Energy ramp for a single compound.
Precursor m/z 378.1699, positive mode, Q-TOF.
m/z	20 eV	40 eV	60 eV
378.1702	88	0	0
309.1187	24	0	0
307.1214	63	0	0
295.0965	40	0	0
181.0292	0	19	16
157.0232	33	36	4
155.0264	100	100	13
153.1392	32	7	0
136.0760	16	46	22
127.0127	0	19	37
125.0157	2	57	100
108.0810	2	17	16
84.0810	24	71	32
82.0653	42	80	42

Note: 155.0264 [C8H8ClO+] is the top peak at low CE, replaced by 125.0157 [C7H6Cl+] once the energy is high.
1. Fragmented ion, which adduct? [M+H]+
2. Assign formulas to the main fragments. 295.0965 C13H16ClN4O2+; 155.0264 C8H8ClO+; 136.0760 C8H10NO+; 125.0157 C7H6Cl+; 84.0810 C5H10N+; 82.0653 C5H8N+
3. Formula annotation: C18H24ClN5O2
4. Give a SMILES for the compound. COc1ccc(Cl)cc1CN(C)C(=O)c1nnn(C2CCNCC2)c1C
5. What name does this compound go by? N-[(5-chloro-2-methoxyphenyl)methyl]-N,5-dimethyl-1-(piperidin-4-yl)-1H-1,2,3-triazole-4-carboxamide
